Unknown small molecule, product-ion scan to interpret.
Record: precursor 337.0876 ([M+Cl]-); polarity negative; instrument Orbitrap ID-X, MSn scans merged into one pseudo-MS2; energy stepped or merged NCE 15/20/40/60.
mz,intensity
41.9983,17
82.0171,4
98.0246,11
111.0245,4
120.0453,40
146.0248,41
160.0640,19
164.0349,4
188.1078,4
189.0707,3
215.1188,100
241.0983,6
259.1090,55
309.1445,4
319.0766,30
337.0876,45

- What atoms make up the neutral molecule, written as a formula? C15H15FN4O2
- Proposed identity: 2-(4-fluorophenoxy)-N-[1-(pyrazin-2-yl)azetidin-3-yl]acetamide
- Tentative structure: O=C(COc1ccc(F)cc1)NC1CN(c2cnccn2)C1
